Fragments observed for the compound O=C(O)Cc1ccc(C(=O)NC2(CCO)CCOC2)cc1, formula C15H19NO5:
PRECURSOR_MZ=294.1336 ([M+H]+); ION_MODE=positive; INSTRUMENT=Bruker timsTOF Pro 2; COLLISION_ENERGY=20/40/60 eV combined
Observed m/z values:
#1 mz=77.039 int=10
#2 mz=79.055 int=10
#3 mz=89.039 int=9
#4 mz=91.055 int=11
#5 mz=97.065 int=6
#6 mz=107.050 int=3
#7 mz=115.076 int=2
#8 mz=135.045 int=7
#9 mz=163.040 int=100
#10 mz=180.066 int=20
#11 mz=276.124 int=4
#12 mz=294.134 int=72
CCS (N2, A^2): 170.8
